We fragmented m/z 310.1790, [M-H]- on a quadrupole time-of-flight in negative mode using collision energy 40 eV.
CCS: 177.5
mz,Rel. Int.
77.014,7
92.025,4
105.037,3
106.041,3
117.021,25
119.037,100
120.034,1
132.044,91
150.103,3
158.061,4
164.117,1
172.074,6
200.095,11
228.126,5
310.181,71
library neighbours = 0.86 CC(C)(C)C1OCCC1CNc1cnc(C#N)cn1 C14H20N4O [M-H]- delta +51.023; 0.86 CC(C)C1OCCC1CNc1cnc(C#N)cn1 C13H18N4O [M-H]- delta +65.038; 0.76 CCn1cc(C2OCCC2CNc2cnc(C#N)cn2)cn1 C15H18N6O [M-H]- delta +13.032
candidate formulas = C13H30FN3S2 (-0.8 ppm), C16H21N7 (+1.4 ppm), C15H31ClFNS (+4.2 ppm), C10H26ClN7O2 (+8.4 ppm); 20 CHNOPSFCl formulas within 10 ppm
formula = C16H21N7
smiles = CN1CCCC(CNc2cnc(C#N)cn2)C1c1cncn1C
name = 5-({[(2R,3S)-1-methyl-2-(1-methyl-1H-imidazol-5-yl)piperidin-3-yl]methyl}amino)pyrazine-2-carbonitrile
